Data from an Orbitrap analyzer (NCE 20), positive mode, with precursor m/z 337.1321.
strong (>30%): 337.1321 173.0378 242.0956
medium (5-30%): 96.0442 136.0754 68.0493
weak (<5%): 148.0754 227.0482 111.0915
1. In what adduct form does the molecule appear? [M+H]+
2. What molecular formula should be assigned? C15H20N4O3S
3. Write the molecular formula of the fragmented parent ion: C15H21N4O3S+
4. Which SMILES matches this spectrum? Cc1nn(C)c(C)c1S(=O)(=O)N1CCC(Oc2ccccn2)C1
